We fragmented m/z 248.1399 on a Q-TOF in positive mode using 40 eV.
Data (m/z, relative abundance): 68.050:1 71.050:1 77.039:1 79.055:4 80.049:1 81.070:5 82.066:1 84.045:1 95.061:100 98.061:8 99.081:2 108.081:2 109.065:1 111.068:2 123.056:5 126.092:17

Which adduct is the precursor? [M+H-CH3OH]+. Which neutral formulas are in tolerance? C14H21N3O3 (+2.0 ppm), C12H23F2N3S (+2.7 ppm), C12H26NO4P (-4.0 ppm), C8H22N7O2P (+5.7 ppm); 10 CHNOPSFCl formulas within 10 ppm. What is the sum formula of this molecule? C14H21N3O3. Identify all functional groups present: amide, methoxy, pyrazole. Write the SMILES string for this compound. COC(C(=O)NC1CCOC1C1CC1)c1cnn(C)c1.
